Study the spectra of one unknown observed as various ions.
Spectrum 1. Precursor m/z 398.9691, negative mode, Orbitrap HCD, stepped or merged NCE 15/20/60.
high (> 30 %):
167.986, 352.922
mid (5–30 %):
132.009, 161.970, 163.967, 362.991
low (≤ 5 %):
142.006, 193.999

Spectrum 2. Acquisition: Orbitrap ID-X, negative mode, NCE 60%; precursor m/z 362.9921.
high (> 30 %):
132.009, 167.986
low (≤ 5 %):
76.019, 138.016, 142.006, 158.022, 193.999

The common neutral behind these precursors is 363.9997 from 398.9691 as [M+Cl]-, 363.9994 from 362.9921 as [M-H]-.
- Composition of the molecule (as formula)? C14H9Cl2F3N2O2
- Annotated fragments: from the [M+Cl]- precursor, 362.991 C14H8Cl2F3N2O2-, 193.999 C7H4ClF3N-, 167.986 C7H3ClNO2-, 142.006 C6H5ClNO-, 132.009 C7H2NO2-
- Superclass/class: Benzenoids > Benzene and substituted derivatives > N-phenylureas
- SMILES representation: O=C(Nc1cc(Cl)ccc1O)Nc1cc(C(F)(F)F)ccc1Cl
